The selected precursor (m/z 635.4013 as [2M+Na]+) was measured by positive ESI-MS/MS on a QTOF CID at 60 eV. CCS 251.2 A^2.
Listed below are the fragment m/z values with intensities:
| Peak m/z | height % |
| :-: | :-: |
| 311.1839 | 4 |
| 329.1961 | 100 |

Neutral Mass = 306.2056
Formula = C16H26N4O2
Fragments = 311.1839 C16H24N4NaO+
